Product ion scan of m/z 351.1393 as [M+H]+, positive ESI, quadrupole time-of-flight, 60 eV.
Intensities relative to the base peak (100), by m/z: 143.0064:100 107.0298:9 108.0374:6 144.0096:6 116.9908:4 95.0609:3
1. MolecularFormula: C17H20ClFN4O
2. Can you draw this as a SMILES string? CNC(=O)C1CN(Cc2ccc(Cl)cc2F)CC1c1cnn(C)c1
